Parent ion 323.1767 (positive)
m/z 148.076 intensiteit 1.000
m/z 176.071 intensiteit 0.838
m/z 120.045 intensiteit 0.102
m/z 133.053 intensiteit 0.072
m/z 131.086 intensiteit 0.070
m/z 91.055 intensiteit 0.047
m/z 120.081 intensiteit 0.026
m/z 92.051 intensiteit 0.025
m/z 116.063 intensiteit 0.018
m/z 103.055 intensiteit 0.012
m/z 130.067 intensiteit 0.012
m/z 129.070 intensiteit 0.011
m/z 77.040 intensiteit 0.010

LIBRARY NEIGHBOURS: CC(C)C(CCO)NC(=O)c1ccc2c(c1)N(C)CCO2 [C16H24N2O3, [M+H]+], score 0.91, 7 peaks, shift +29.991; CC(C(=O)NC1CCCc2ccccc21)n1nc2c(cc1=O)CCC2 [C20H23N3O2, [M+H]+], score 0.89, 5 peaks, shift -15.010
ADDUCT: [M+H]+
FORMULA: C20H22N2O2
FRAGMENTS: 176.071 C10H10NO2+; 148.076 C9H10NO+; 133.053 C8H7NO+; 131.086 C10H11+; 120.045 C7H6NO+
DIAGNOSTIC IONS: 91.055 = benzyl/tropylium
NAME: rac-4-methyl-N-[(1R,2S)-2-(2-methylphenyl)cyclopropyl]-3,4-dihydro-2H-1,4-benzoxazine-6-carboxamide
SMILES: Cc1ccccc1C1CC1NC(=O)c1ccc2c(c1)N(C)CCO2
INSTRUMENT: Bruker timsTOF Pro 2
COLLISION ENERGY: 40 eV
CCS: 185.3
